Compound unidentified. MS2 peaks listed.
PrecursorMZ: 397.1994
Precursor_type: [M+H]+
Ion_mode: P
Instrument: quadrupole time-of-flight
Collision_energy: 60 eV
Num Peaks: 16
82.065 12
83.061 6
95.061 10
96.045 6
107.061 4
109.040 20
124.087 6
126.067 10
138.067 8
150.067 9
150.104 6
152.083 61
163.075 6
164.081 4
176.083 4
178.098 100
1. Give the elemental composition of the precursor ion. C20H25N6O3+
2. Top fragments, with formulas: 178.098 C9H12N3O+, 152.083 C7H10N3O+, 150.067 C7H8N3O+, 138.067 C6H8N3O+, 126.067 C5H8N3O+, 109.040 C5H5N2O+, 95.061 C5H7N2+, 82.065 C5H8N+
3. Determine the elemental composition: C20H24N6O3
4. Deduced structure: CCOc1ccc(-c2noc(CN3CCN(c4nccc(OC)n4)CC3)n2)cc1
